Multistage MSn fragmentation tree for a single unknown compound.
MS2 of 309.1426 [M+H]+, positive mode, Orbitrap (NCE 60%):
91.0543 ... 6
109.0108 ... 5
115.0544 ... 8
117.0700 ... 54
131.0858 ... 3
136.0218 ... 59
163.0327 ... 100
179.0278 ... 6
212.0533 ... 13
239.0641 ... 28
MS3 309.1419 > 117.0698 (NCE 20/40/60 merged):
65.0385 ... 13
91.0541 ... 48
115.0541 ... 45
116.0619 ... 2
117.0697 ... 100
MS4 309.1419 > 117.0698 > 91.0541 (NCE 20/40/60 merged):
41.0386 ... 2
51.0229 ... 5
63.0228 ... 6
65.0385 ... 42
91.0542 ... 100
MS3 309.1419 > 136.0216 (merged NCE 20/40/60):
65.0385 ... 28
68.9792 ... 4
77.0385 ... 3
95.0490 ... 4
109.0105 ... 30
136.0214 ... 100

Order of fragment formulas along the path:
C19H21N2S+ -(C10H12N2S)-> C9H9+ -(C2H2)-> C7H7+
C19H21N2S+ -(C12H15N)-> C7H6NS+
1. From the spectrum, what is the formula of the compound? C19H20N2S
2. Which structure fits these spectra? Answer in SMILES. CC(C)C1CN2C(=NC1c1ccccc1)Sc1ccccc12
